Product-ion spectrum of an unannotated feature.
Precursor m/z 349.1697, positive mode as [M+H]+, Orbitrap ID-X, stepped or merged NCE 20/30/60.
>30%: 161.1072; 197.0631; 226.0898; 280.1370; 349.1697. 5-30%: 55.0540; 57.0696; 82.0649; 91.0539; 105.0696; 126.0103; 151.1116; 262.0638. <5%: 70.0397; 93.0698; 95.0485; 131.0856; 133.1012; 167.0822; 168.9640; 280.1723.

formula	C17H24N4O2S
smiles	N1(S(=O)(=O)c2ccc(C(C)(C)C)cc2)CCC(n2nccn2)CC1
